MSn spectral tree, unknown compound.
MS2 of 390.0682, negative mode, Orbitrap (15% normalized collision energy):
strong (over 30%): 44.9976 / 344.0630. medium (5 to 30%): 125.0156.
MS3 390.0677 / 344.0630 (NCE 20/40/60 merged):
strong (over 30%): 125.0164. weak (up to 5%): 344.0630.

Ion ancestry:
C18H17ClN3O3S-, minus CH2O2 gives C17H15ClN3OS-
- What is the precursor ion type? [M+HCOO]-
- Predicted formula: C17H16ClN3OS
- Connectivity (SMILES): Cn1nc(-c2cccs2)cc1CNC(=O)Cc1ccccc1Cl
